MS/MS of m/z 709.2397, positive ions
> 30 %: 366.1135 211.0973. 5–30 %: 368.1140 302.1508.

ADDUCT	[2M+Na]+
FORMULA	C19H21NO3S
FRAGMENTS	366.1135 C19H21NNaO3S+
SMILES	CC1CC1C(=O)Nc1cccc(CS(=O)(=O)Cc2ccccc2)c1
INSTRUMENT	Bruker timsTOF Pro 2
COLLISION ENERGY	60 eV
CCS	255.4
